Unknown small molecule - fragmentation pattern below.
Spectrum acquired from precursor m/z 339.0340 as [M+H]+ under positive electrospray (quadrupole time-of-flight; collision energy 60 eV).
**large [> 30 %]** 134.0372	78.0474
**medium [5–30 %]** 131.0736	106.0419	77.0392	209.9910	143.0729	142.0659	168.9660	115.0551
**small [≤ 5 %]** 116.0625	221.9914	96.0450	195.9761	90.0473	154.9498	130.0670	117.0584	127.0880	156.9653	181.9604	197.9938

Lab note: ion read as [M+H]+, so M = 339.0340 - 1.0073 = 338.0267 Da.
Allowing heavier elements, C14H15BrN2O3 fits at +0.4 ppm (RDBE 8).
Fragments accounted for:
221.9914 C10H9BrN+, loss of C4H7NO3
209.9910 C9H9BrN+, loss of C5H7NO3
168.9660 C7H6Br+, loss of C7H10N2O3
134.0372 C8H6O2+, loss of C6H10BrN2O
131.0736 C9H9N+, loss of C5H7BrNO3
106.0419 C7H6O+, loss of C7H10BrN2O2
96.0450 C5H6NO+, loss of C9H10BrNO2
78.0474 C6H6+, loss of C8H10BrN2O3
77.0392 C6H5+, loss of C8H11BrN2O3; phenyl
Compound: Cc1conc1CN(C)C(C(=O)O)c1cccc(Br)c1; Formula: C14H15BrN2O3
